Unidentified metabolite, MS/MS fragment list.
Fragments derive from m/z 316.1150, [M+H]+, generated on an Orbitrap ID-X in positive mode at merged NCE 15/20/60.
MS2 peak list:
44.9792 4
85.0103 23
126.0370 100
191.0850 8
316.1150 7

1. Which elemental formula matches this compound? C13H21N3O2S2
2. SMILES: Cc1nc(C)c(CN2CCN(S(=O)(=O)C3CC3)CC2)s1
